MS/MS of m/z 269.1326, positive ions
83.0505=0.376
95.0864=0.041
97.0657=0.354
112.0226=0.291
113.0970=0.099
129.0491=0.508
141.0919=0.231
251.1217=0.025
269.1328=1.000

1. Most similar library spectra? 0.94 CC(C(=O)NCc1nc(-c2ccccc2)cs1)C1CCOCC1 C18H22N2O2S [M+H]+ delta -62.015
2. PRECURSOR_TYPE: [M+H]+
3. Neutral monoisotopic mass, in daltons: 268.1245
4. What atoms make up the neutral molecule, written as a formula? C13H20N2O2S
5. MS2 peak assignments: 141.0919 C8H13O2+, 129.0491 C5H9N2S+, 112.0226 C5H6NS+, 97.0657 C6H9O+, 83.0505 C5H7O+
6. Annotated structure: Cc1csc(CNC(=O)C(C)C2CCOCC2)n1
7. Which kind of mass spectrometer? Bruker timsTOF Pro 2
8. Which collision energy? 20 eV
9. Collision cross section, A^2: 161.8
